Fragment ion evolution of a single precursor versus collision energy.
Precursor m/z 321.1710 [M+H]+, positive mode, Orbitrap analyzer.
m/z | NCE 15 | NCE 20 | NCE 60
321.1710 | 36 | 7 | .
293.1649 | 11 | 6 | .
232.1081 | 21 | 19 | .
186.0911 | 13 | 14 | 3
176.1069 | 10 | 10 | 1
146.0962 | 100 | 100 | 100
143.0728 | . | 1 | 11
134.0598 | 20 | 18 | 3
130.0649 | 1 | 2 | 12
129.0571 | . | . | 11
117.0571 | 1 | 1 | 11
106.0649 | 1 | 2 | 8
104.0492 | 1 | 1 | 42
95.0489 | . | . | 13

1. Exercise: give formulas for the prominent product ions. 134.0598 C8H8NO+, 117.0571 C8H7N+, 104.0492 C7H6N+
2. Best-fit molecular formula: C19H20N4O
3. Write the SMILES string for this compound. CCCc1c(C(=O)N(C)c2ccccc2)nnn1-c1ccccc1
